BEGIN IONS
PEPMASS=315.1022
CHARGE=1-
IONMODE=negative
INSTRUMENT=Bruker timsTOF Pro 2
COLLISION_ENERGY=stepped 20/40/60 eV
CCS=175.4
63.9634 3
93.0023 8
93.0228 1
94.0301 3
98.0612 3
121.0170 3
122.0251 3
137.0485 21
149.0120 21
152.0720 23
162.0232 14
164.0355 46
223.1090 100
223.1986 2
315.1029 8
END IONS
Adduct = [M-H]-
Neutral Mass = 316.1093
Formula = C13H20N2O5S
Precursor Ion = C13H19N2O5S-
Groups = amide, methoxy, sulfonamide, benzene ring
Smiles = CCS(=O)(=O)N(C)CC(=O)Nc1cc(OC)cc(OC)c1
